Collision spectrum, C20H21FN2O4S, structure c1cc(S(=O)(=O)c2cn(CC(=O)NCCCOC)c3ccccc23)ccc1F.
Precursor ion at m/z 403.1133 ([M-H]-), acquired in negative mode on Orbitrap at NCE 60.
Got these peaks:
strong (>30%): 95.0296 158.9913
medium (5-30%): 274.0334
weak (<5%): 63.9619 93.0339 111.0245 128.0499 139.0193
